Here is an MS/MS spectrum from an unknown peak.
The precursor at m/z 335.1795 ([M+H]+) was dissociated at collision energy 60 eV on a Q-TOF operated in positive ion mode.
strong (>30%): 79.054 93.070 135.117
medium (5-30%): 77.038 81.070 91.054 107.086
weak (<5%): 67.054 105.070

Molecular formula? C18H26N2O2S. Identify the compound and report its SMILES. Cc1nc(SC(C)C(=O)NC23CC4CC(CC(C4)C2)C3)oc1C.
